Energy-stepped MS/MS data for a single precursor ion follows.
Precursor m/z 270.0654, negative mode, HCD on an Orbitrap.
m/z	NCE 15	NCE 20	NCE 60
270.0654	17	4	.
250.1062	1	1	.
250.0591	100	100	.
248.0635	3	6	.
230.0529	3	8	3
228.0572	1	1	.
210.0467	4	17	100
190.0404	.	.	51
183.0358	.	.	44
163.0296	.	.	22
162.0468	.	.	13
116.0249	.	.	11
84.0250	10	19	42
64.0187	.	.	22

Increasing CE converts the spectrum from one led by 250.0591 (C12H7F3N3-) to one led by 210.0467 (C12H5FN3-).
1. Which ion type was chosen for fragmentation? [M-H]-
2. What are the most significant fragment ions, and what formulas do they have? 250.0591 C12H7F3N3-; 210.0467 C12H5FN3-; 183.0358 C11H4FN2-; 163.0296 C11H3N2-; 162.0468 C8H5FN3-; 84.0250 C4H3FN-
3. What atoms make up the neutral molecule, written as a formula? C12H9F4N3
4. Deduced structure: Fc1ccc2ncnc(NC3CC3C(F)(F)F)c2c1
5. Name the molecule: 6-fluoro-N-[(1R,2R)-2-(trifluoromethyl)cyclopropyl]quinazolin-4-amine
